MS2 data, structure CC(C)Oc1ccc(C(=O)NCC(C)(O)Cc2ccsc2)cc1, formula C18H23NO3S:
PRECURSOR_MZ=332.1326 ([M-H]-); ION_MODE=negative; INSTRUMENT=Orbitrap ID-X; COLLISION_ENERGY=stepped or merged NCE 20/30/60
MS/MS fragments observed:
332.135 8; 314.124 3; 234.114 100 C13H16NO3-; 191.058 8 C10H9NO3-; 148.040 3 C8H6NO2-; 120.021 11 C7H4O2-; 108.021 12; 98.024 3 C4H4NO2-; 97.016 4; 93.034 5 C6H5O-; 92.026 3 C6H4O-; 70.029 3 C3H4NO-; 57.975 6
